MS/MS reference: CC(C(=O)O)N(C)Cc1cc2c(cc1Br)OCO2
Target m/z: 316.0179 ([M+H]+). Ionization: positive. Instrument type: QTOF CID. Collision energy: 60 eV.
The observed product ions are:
|mass/charge|Relative %|label|
|---|---|---|
|74.015|8|C6H2+|
|75.023|42|C6H3+|
|76.031|50|C6H4+|
|77.039|24|C6H5+|
|78.047|100|C6H6+|
|104.027|5|C7H4O+|
|105.034|4|C7H5O+|
|134.036|14|C8H6O2+|
|154.950|59|C6H4Br+|
|156.965|9|C6H6Br+|
|182.945|21|C7H4BrO+|
|212.955|55|C8H6BrO2+|
Collision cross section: 156.6
